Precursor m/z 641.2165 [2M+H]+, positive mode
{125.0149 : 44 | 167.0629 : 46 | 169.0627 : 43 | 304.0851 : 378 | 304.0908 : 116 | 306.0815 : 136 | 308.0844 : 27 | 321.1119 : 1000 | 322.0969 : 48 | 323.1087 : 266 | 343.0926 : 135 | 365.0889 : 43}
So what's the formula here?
C15H17ClN4O2
Which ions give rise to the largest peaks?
304.0851 C15H15ClN3O2+, 125.0149 C7H6Cl+
Structural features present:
amide; benzene ring; pyrazole; aryl chloride
What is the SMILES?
c1(Cl)ccc(CC(C)(C)C(=O)Nc2cc(C(N)=O)n[nH]2)cc1
Identify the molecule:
5-[3-(4-chlorophenyl)-2,2-dimethylpropanamido]-1H-pyrazole-3-carboxamide
MS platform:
Bruker timsTOF Pro 2
CE:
stepped 20/40/60 eV
Collision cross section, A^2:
250.0
